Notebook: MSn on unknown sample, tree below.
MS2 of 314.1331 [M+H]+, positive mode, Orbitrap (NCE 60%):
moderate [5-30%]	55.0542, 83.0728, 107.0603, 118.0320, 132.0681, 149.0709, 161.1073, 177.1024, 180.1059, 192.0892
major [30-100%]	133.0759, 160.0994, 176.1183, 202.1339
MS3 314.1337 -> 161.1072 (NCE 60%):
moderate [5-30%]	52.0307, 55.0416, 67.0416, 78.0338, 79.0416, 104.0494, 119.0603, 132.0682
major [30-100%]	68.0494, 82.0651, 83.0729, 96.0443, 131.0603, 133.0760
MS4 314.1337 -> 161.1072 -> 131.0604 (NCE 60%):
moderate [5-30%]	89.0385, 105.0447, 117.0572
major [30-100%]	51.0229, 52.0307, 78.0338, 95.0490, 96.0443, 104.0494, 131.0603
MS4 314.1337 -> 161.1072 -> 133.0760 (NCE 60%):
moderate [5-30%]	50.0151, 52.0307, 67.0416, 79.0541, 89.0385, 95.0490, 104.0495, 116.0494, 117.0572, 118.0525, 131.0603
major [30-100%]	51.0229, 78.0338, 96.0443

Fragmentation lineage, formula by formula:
C14H21FN3O2S+ -(C4H8FNO2S)-> C10H13N2+ -(C2H6)-> C8H7N2+
C14H21FN3O2S+ -(C4H8FNO2S)-> C10H13N2+ -(C2H4)-> C8H9N2+
{"formula": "C14H20FN3O2S", "smiles": "O=S(=O)(c1ccnc(N2CCCC(F)C2)c1)N1CCCC1"}
